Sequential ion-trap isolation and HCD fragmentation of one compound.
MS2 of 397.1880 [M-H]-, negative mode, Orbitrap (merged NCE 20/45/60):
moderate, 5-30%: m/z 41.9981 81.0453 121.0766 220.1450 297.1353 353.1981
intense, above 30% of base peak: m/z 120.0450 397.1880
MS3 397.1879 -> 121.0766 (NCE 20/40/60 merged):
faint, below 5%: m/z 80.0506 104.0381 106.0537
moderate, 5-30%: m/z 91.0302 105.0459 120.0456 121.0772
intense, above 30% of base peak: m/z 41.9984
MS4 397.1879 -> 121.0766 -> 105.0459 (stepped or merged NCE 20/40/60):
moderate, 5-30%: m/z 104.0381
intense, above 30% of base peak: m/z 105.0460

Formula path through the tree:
C21H25N4O4- -(C14H16N2O4)-> C7H9N2- -(CH4)-> C6H5N2-
Which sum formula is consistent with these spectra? C21H26N4O4. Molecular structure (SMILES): Cn1cc(C2C(CNC(=O)c3cccc(C(=O)O)c3)CC(=O)N2C(C)(C)C)cn1.
